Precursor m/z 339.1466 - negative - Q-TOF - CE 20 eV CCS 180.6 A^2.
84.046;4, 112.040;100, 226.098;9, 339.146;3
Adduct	[M-H]-
Candidate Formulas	C18H20N4O3 (+1.0 ppm), C11H20N10OS (-1.0 ppm), C12H21N8O2P (+4.0 ppm); 51 CHNOPSFCl formulas within 10 ppm
Formula	C18H20N4O3
Fragments	226.098 C13H12N3O-; 112.040 C5H6NO2-; 84.046 C4H6NO-
Groups	amide; lactam; nitrile; benzene ring
Smiles	CNC(=O)C1CC(=O)N(C2CN(C(=O)Cc3cccc(C#N)c3)C2)C1
Name	1-{1-[2-(3-cyanophenyl)acetyl]azetidin-3-yl}-N-methyl-5-oxopyrrolidine-3-carboxamide
